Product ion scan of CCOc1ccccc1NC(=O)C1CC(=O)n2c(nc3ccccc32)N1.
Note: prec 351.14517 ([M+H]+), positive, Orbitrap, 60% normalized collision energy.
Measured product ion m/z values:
134.07129 ... 82 [C7H8N3+]
144.04442 ... 22 [C9H6NO+]
158.07135 ... 5 [C9H8N3+]
162.05481 ... 2 [C9H8NO2+]
172.03950 ... 100 [C10H6NO2+]
172.07561 ... 6 [C11H10NO+]
186.06636 ... 73 [C10H8N3O+]
190.05005 ... 10 [C10H8NO3+]
200.07082 ... 7 [C12H10NO2+]
214.06149 ... 5 [C11H8N3O2+]
